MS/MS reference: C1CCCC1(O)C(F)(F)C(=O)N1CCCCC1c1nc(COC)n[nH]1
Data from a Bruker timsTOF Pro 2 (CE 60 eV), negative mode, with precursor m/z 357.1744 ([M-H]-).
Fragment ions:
m/z: 92.050, int: 138, assignment: C6H6N- | m/z: 94.011, int: 1000, assignment: C2H2F2NO- | m/z: 95.050, int: 70, assignment: C6H7O- | m/z: 103.042, int: 77 | m/z: 118.065, int: 65 | m/z: 121.064, int: 69 | m/z: 125.059, int: 69, assignment: C7H9O2- | m/z: 132.057, int: 160, assignment: C7H6N3- | m/z: 147.081, int: 80 | m/z: 148.087, int: 123, assignment: C8H10N3- | m/z: 151.075, int: 175 | m/z: 152.083, int: 107, assignment: C7H10N3O- | m/z: 164.083, int: 71, assignment: C8H10N3O- | m/z: 178.098, int: 385, assignment: C9H12N3O- | m/z: 187.069, int: 73 | m/z: 221.104, int: 112, assignment: C10H13N4O2-
Ion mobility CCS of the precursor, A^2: 179.5
